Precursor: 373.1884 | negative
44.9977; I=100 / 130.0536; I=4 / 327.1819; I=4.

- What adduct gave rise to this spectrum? [M+HCOO]-
- Which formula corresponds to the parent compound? C18H24N4O2
- Neutral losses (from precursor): CH2O2 (formic acid from the adduct) to 327.1819
- Putative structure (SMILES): CCn1cc(NC(=O)NCCCN2CCCC2=O)c2ccccc21
- Instrument: Orbitrap ID-X
- Which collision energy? NCE 15/20/60 merged
